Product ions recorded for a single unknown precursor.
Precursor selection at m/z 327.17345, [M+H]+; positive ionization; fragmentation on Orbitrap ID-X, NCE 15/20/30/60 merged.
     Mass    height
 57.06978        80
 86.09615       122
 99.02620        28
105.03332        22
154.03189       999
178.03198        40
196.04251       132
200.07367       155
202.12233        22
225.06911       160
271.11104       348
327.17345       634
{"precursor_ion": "C16H27N2O3S+", "fragments": "271.11104 C12H19N2O3S+, 225.06911 C10H13N2O2S+, 200.07367 C9H14NO2S+, 196.04251 C9H10NO2S+, 178.03198 C9H8NOS+, 154.03189 C7H8NOS+, 86.09615 C5H12N+, 57.06978 C4H9+", "diagnostic_ions": "57.06978 = butyl cation", "formula": "C16H26N2O3S", "rdbe": "5", "groups": "ester, amide, secondary amine, thiophene", "smiles": "CCOC(=O)c1cc(CC)sc1NC(=O)CCNC(C)(C)C", "name": "ethyl 2-[(N-tert-butyl-beta-alanyl)amino]-5-ethylthiophene-3-carboxylate"}
